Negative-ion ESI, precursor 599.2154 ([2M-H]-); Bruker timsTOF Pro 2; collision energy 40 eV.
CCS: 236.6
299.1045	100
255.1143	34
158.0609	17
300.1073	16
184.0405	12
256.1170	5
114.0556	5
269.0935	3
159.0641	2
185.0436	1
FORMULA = C16H16N2O4
RDBE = 10
SMILES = n1(CC(=O)N2CCC(C(=O)O)C2)ccc(=O)c2ccccc21
